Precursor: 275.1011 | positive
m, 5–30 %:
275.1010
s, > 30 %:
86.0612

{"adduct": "[M+H]+", "candidate_formulas": "C8H15N6O3P (-1.8 ppm), C7H19N2O7P (+3.0 ppm), C12H13F3N2O2 (+3.3 ppm), C6H16ClFN6O3 (-6.6 ppm), C15H12F2N2O (+7.5 ppm); 30 CHNOPSFCl formulas within 10 ppm", "formula": "C12H13F3N2O2", "precursor_ion": "C12H14F3N2O2+", "name": "N-[3-(trifluoromethyl)phenyl]morpholine-3-carboxamide", "smiles": "O=C(Nc1cccc(C(F)(F)F)c1)C1COCCN1", "instrument": "Bruker timsTOF Pro 2", "collision_energy": "20 eV", "ccs": "166.6"}
